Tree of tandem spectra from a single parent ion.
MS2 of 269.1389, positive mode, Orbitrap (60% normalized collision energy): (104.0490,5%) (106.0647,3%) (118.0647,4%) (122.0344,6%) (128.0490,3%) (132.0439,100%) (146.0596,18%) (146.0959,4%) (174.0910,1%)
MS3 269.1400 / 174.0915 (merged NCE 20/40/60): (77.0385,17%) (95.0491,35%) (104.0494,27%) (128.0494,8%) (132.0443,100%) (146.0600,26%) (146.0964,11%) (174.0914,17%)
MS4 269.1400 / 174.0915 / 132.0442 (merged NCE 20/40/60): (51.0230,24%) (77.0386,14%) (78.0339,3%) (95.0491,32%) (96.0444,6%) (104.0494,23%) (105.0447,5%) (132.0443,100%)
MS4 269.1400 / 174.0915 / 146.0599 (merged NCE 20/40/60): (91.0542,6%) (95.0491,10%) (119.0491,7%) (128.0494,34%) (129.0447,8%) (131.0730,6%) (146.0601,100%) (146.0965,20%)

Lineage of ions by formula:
C15H17N4O+, minus C4H5N3 gives C11H12NO+, minus C3H6 gives C8H6NO+
C15H17N4O+, minus C4H5N3 gives C11H12NO+, minus C2H4 gives C9H8NO+
1. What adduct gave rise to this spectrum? [M+H]+
2. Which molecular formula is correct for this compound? C15H16N4O
3. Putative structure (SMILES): O=C(Nc1cccnn1)N1CCCCc2ccccc21
